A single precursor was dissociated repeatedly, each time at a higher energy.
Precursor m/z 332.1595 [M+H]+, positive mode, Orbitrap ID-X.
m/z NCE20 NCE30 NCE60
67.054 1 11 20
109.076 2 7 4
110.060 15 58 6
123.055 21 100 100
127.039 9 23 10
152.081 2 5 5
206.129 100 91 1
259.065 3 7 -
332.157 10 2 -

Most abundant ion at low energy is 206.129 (C11H16N3O+); at high energy it is 123.055 (C6H7N2O+).
From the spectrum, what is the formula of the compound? C17H21N3O4. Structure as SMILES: Cc1cc(C(=O)N2CCC(Oc3cc(C)oc(=O)c3)CC2)n(C)n1.
